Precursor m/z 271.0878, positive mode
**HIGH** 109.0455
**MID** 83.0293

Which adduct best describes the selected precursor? [M+H]+
Elemental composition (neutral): C15H11FN2O2
Which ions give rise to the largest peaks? 109.0455 C7H6F+
Anyone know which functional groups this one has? benzene ring; aryl fluoride
Molecular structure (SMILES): Fc1ccc(COc2ccccc2-c2nnco2)cc1
MS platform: Bruker timsTOF Pro 2
Energy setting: stepped 20/40/60 eV
Collision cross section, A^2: 154.0
